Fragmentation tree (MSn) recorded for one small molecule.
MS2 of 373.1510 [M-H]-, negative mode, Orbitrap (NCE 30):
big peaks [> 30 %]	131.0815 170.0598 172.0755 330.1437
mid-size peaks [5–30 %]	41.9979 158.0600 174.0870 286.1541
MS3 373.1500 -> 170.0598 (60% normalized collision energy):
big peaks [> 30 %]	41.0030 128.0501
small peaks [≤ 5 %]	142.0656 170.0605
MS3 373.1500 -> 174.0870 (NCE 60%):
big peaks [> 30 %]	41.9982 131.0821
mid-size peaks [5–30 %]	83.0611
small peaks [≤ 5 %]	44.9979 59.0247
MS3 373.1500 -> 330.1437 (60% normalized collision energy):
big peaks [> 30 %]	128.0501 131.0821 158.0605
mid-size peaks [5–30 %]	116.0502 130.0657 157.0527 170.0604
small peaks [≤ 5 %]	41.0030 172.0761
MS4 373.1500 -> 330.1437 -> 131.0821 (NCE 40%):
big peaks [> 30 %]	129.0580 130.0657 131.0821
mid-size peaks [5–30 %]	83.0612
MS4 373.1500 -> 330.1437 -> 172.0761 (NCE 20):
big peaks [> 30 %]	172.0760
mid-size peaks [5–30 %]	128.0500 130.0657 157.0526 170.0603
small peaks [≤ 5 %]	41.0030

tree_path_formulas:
C18H21N4O5- -(CHNO)-> C17H20N3O4- -(C12H9NO2)-> C5H11N2O2-
C18H21N4O5- -(CHNO)-> C17H20N3O4- -(C6H10N2O3)-> C11H10NO-
Formula	C18H22N4O5
Class	Amino acids, peptides, and analogues
Smiles	N(CCCC(NC(=O)Cn1cc(C(C)=O)c2ccccc21)C(=O)O)C(N)=O
